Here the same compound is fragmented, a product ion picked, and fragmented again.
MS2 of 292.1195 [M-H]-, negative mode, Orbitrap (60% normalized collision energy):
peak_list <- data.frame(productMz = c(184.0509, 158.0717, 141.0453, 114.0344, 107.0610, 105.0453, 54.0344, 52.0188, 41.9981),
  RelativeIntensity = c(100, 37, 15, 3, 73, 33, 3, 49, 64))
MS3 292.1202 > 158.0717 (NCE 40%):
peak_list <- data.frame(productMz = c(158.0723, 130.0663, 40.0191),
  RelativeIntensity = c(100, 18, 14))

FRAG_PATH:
C16H14N5O- -(C7H6N2O)-> C9H8N3-
{"formula": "C16H15N5O", "smiles": "O=C(Nc1cccc(-c2ccn[nH]2)c1)c1n[nH]c2c1CCC2"}
